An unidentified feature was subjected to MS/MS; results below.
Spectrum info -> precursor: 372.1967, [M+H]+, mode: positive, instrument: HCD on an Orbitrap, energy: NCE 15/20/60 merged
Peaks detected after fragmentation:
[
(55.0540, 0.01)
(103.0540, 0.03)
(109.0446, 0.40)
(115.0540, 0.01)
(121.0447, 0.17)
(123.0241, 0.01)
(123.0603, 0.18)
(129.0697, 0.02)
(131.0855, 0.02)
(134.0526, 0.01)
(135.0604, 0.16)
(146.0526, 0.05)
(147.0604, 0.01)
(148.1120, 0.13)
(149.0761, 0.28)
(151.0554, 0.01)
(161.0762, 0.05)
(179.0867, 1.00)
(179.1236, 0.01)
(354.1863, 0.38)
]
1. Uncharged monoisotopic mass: 371.1897
2. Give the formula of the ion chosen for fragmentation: C22H27FNO3+
3. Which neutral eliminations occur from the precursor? H2O (water) to 354.1863
4. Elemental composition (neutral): C22H26FNO3
5. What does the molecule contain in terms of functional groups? amide, alcohol, benzene ring, aryl fluoride
6. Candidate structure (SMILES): c1(C(O)CNC(=O)C2(c3ccc(F)cc3)CCOCC2)cc(C)cc(C)c1
